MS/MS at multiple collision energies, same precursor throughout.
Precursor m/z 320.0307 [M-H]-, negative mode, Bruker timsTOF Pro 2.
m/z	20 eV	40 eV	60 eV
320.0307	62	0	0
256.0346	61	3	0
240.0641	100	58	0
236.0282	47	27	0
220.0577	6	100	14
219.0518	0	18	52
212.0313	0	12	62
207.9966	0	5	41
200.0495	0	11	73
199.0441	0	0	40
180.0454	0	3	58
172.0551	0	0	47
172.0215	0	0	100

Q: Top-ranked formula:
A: C13H11ClF3NO3
Q: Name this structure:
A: 1-[3-chloro-5-(trifluoromethyl)benzoyl]pyrrolidine-2-carboxylic acid
Q: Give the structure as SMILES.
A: O=C(O)C1CCCN1C(=O)c1cc(Cl)cc(C(F)(F)F)c1
